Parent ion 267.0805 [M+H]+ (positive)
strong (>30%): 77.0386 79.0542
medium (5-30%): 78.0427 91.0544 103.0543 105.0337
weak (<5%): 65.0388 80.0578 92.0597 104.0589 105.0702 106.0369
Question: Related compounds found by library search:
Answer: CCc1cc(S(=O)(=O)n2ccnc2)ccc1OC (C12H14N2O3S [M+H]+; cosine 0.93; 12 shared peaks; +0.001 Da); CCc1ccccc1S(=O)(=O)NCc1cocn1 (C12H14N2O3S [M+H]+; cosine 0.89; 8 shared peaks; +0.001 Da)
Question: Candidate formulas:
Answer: C12H14N2O3S (+2.7 ppm), C11H16ClFO4 (+4.2 ppm), C8H13F2N4O2P (-4.5 ppm), C9H13ClF2N4O (-5.2 ppm); 32 CHNOPSFCl formulas within 10 ppm
Question: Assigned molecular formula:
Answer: C12H14N2O3S
Question: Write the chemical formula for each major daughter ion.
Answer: 105.0337 C7H5O+; 103.0543 C8H7+; 91.0544 C7H7+; 79.0542 C6H7+; 77.0386 C6H5+
Question: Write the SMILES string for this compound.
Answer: CCc1ccc(OC)c(S(=O)(=O)n2ccnc2)c1
Question: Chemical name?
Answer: 1-(5-ethyl-2-methoxybenzenesulfonyl)-1H-imidazole
Question: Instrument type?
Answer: Bruker timsTOF Pro 2
Question: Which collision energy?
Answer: 60 eV
Question: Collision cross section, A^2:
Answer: 157.6
